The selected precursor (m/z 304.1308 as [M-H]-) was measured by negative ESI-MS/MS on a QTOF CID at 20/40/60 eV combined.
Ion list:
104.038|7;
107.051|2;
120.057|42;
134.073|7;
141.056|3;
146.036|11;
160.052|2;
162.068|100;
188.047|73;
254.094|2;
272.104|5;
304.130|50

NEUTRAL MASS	305.1376
PRECURSOR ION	C15H18N3O4-
FRAGMENTS	188.047 C9H6N3O2-, 162.068 C8H8N3O-, 120.057 C6H6N3-
FORMULA	C15H19N3O4
RDBE	8
GROUPS	ester; amide; methoxy; furan; pyrazole
SMILES	COC(=O)CCCCC(=O)Nc1cc(-c2ccc(C)o2)n[nH]1
NAME	methyl 5-{[3-(5-methylfuran-2-yl)-1H-pyrazol-5-yl]carbamoyl}pentanoate
